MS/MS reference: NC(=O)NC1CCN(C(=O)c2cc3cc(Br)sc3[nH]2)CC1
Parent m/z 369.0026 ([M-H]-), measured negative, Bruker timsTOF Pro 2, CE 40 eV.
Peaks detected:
peak_mz	intensity
78.9188	8
308.9706	9
325.9966	100
351.9767	3
CCS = 174.4
